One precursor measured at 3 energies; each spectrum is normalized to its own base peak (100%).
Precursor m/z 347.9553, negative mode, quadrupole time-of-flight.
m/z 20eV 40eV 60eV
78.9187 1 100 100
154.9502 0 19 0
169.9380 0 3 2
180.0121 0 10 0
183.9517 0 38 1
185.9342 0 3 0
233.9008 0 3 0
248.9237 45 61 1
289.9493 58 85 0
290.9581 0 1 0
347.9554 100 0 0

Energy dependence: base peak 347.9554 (C11H11BrNO5S-) at low CE -> 78.9187 (Br-) at high CE.
How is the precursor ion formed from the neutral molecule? [M-H-H2O]-
State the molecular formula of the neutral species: C11H14BrNO6S
Name: (2R)-2-(3-bromo-4-methoxybenzenesulfonamido)-4-hydroxybutanoic acid
Output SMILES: COc1ccc(S(=O)(=O)NC(CCO)C(=O)O)cc1Br
